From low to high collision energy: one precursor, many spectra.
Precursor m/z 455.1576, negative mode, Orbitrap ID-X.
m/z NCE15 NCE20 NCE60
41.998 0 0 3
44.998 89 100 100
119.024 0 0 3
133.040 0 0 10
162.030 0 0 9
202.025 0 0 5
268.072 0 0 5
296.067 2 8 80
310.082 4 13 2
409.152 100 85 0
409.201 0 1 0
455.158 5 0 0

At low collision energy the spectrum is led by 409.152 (C21H21N4O5-); at high energy, 44.998 (CHO2-) takes over.
Adduct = [M+HCOO]-
Formula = C21H22N4O5
Smiles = CC(C)(C)NC(=O)Cn1c(=O)n(Cc2ccc3c(c2)OCO3)c(=O)c2ncccc21
